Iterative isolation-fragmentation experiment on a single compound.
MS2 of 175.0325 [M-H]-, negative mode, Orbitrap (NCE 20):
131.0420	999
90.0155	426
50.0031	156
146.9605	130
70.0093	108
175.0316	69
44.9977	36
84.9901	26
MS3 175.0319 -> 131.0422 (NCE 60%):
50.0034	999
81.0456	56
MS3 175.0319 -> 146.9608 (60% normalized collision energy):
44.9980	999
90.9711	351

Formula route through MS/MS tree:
C6H5F2N2O2- -(CO2)-> C5H5F2N2-
Molecular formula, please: C6H6F2N2O2
Elucidated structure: Cc1cc(C(=O)O)n(C(F)F)n1
